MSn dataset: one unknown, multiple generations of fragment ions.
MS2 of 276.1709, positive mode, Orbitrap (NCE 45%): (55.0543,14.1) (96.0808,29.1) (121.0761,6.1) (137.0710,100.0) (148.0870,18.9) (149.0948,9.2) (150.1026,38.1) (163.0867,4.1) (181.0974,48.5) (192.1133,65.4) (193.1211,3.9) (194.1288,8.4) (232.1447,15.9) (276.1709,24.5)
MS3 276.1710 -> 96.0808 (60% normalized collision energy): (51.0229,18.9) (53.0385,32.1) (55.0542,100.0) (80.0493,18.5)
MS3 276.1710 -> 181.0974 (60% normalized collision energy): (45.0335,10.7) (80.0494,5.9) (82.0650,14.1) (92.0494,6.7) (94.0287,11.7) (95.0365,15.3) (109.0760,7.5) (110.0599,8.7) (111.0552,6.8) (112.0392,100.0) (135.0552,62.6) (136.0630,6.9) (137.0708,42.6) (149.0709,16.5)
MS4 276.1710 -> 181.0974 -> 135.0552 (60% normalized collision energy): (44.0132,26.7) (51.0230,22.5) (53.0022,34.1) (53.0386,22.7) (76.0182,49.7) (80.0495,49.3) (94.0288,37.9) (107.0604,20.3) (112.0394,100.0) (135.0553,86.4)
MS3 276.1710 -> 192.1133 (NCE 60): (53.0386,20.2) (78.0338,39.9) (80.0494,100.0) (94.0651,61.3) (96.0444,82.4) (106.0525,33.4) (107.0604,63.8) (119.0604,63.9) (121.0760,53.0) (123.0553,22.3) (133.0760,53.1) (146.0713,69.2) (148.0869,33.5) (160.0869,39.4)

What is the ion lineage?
C15H22N3O2+ -(C9H12N2O2)-> C6H10N+
C15H22N3O2+ -(C5H8O)-> C10H14N3O+
Adduct	[M+H]+
Formula	C15H21N3O2
Smiles	CN(C(=O)CC1CC1)c1ccc(N2CCOCC2)nc1
